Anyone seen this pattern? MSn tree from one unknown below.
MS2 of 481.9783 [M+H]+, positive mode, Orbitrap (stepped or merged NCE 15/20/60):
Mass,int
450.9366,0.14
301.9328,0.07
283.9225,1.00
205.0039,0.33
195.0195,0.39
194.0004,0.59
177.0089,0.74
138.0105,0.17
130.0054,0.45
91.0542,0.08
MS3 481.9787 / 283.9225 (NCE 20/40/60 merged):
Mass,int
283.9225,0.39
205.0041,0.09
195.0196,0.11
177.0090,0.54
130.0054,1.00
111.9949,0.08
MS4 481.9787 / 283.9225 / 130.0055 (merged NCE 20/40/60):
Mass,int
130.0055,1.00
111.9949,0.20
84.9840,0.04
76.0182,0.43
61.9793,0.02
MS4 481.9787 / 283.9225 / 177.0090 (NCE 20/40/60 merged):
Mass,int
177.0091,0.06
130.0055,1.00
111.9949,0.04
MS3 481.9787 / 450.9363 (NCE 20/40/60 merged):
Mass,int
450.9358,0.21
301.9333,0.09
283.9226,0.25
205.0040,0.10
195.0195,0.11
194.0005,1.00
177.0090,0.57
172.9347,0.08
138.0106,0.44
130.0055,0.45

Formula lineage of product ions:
C18H15BrCl2N5O2+, minus C9H11ClN2O gives C9H4BrClN3O+, minus CBrO gives C8H4ClN3+
C18H15BrCl2N5O2+, minus CH5N gives C17H10BrCl2N4O2+
1. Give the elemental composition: C18H14BrCl2N5O2
2. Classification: Pyrazolylpyridines
3. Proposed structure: CNC(=O)c1cc(Cl)cc(C)c1NC(=O)c1cc(Br)nn1-c1ncccc1Cl
4. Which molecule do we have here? Chlorantraniliprole
